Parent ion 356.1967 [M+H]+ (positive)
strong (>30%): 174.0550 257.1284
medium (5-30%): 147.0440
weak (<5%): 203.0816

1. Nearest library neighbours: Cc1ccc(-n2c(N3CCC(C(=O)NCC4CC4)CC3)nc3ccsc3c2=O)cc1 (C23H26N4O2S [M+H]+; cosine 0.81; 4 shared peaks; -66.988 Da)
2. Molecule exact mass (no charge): 355.1896
3. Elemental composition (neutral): C20H25N3O3
4. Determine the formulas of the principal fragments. 257.1284 C15H17N2O2+, 203.0816 C11H11N2O2+, 174.0550 C10H8NO2+
5. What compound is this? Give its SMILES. O=C1c2ccccc2C(=O)N1CCN1CCCC(N2CCCCC2=O)C1
6. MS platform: Orbitrap ID-X
7. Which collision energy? 45% (normalized)
